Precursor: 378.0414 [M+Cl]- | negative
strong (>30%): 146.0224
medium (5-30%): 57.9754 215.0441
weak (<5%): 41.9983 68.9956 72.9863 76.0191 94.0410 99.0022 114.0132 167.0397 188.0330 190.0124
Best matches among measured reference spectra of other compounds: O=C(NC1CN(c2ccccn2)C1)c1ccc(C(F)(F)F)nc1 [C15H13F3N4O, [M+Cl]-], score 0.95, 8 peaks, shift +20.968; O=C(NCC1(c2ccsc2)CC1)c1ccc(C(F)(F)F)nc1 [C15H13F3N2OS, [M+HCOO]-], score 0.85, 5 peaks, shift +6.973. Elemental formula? C13H12F3N5OS. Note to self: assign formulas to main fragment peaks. 146.0224 C6H3F3N-; 114.0132 C3H4N3S-; 68.9956 CF3-; 41.9983 CNO-. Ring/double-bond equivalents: 9. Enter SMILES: Cc1nnc(N2CC(NC(=O)c3ccc(C(F)(F)F)nc3)C2)s1. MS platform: Orbitrap ID-X. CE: 60% (normalized).
